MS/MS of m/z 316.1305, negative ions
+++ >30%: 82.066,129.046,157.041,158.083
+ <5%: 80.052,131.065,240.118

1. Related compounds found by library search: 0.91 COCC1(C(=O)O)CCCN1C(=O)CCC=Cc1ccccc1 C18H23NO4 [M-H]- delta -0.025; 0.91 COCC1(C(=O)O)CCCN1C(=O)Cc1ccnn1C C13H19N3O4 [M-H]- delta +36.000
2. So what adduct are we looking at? [M-H]-
3. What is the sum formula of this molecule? C16H19N3O4
4. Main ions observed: 158.083 C7H12NO3-; 157.041 C9H5N2O-; 129.046 C8H5N2-
5. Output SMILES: COCC1(C(=O)O)CCCN1C(=O)Cc1c[nH]c2ncccc12
6. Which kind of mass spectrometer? Bruker timsTOF Pro 2
7. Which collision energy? 40 eV
8. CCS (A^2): 174.5
